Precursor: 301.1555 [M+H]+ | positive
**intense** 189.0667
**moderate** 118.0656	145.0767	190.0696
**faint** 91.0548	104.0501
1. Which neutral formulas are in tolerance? C12H23F3N2OS (-0.3 ppm), C17H20N2O3 (+2.8 ppm), C12H21ClN6O (+5.6 ppm), C12H26F2N2S2 (-7.7 ppm), C12H18F2N6O (-9.3 ppm); 31 CHNOPSFCl formulas within 10 ppm
2. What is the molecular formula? C17H20N2O3
3. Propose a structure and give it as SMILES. COC1CCC(OC(=O)c2ccc(-n3ccnc3)cc2)CC1
4. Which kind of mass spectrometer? Bruker timsTOF Pro 2
5. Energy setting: 40 eV
6. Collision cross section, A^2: 185.9
